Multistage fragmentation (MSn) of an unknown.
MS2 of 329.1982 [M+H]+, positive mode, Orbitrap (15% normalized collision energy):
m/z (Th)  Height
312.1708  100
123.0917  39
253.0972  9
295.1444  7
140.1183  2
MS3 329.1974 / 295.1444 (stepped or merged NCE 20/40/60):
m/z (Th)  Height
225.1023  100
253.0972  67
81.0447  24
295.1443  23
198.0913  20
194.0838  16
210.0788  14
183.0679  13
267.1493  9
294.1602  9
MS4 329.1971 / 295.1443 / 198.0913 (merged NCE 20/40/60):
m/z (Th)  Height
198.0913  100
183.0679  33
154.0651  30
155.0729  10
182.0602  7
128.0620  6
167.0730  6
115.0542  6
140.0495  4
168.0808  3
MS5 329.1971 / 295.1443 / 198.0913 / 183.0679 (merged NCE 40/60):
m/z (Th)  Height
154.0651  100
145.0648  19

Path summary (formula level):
C18H25N4O2+, minus H6N2 gives C18H19N2O2+
1. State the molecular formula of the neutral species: C18H24N4O2
2. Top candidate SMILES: COc1cccc2c1CCC2(N)C(=O)NCc1ccn(C(C)C)n1
